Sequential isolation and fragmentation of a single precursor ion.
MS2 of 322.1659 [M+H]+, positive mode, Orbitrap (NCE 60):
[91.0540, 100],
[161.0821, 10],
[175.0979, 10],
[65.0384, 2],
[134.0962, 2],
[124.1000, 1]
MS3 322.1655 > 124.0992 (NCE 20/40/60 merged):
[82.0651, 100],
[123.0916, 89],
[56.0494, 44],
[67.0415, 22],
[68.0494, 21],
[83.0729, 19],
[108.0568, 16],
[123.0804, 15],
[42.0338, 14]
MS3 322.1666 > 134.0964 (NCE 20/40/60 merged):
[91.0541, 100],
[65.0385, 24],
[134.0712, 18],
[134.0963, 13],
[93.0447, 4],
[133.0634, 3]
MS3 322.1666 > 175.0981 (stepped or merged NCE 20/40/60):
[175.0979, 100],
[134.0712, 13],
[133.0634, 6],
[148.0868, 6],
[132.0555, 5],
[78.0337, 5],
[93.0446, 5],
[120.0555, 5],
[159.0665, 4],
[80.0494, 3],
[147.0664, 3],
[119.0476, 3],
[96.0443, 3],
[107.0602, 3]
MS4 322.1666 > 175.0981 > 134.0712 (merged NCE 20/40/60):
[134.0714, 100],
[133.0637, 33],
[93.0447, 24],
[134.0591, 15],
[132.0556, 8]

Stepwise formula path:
C18H20N5O+ -(C9H8N4O)-> C9H12N+
C18H20N5O+ -(C9H9NO)-> C9H11N4+ -(C2H3N)-> C7H8N3+
1. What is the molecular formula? C18H19N5O
2. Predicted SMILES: Cn1c(N2CCN(Cc3ccccc3)C(=O)C2)nc2cccnc21
